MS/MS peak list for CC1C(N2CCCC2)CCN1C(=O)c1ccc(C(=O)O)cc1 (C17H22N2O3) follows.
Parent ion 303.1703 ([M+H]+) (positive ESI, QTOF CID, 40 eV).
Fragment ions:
intense (> 30 %): 149.0238 [C8H5O3+]
moderate (5–30 %): 121.0290 [C7H5O2+], 138.1283 [C9H16N+]
